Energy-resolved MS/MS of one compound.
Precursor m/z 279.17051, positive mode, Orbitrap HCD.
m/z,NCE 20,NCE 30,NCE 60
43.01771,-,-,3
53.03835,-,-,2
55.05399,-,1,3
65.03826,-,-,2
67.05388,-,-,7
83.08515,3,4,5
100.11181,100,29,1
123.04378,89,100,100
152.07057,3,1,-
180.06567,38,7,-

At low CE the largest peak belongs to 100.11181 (C6H14N+); by high CE, 123.04378 (C7H7O2+) is largest.
adduct	[M+H]+
fragments	180.06567 C9H10NO3+; 123.04378 C7H7O2+; 100.11181 C6H14N+
formula	C15H22N2O3
smiles	Cc1coc(C)c1C(=O)NCC(=O)NC1CCCCC1
